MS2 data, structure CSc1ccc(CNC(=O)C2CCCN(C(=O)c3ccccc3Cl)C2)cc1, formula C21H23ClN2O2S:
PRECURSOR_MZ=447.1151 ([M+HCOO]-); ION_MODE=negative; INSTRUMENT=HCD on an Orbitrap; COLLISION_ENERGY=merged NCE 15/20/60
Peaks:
**HIGH [> 30 %]** 44.9976 / 401.1088 [C21H22ClN2O2S-]
**MID [5–30 %]** 146.9603 / 174.9554 / 242.9422
